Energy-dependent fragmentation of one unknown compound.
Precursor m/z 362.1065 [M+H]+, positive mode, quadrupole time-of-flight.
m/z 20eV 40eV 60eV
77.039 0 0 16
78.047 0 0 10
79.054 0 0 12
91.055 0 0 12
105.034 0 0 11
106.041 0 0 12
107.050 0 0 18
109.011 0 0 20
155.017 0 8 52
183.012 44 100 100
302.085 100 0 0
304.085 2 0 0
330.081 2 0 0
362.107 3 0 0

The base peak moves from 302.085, C16H16NO3S+, at the lowest energy to 183.012, C8H7O3S+, at the highest.
{"fragments": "302.085 C16H16NO3S+; 183.012 C8H7O3S+; 155.017 C7H7O2S+; 109.011 C6H5S+; 107.050 C7H7O+; 106.041 C7H6O+; 105.034 C7H5O+; 91.055 C7H7+", "formula": "C18H19NO5S", "smiles": "COC(=O)C(Cc1ccccc1)NC(=O)c1cccc(S(C)(=O)=O)c1"}
